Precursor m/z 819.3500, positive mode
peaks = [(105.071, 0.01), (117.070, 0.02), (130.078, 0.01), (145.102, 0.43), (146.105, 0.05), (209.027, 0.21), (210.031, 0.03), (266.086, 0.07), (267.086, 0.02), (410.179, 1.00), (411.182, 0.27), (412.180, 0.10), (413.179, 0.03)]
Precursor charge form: [2M+H]+. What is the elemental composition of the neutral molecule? C24H27NO3S. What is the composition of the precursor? C48H55N2O6S2+. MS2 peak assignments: 410.179 C24H28NO3S+, 266.086 C13H16NO3S+, 209.027 C10H9O3S+, 145.102 C11H13+. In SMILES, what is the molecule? Cc1ccccc1C1CC(N(C(=O)c2ccc(S(=O)(=O)C3CC3)cc2)C2CC2)C1. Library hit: 4-(cyclopropanesulfonyl)-N-cyclopropyl-N-[3-(2-methylphenyl)cyclobutyl]benzamide. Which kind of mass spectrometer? Bruker timsTOF Pro 2. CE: stepped 20/40/60 eV. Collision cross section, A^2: 287.1.
